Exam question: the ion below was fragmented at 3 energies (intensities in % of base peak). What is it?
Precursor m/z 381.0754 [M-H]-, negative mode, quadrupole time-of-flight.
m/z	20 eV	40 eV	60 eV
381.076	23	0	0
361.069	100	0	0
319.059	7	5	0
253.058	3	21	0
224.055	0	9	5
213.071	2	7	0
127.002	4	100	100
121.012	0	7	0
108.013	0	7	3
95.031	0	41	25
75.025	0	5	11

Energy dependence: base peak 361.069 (C17H17N2O3S2-) at low CE -> 127.002 (C6H4FS-) at high CE.
1. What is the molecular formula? C17H19FN2O3S2
2. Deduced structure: Cc1ccc(NC(=O)CSc2ccccc2F)cc1S(=O)(=O)N(C)C
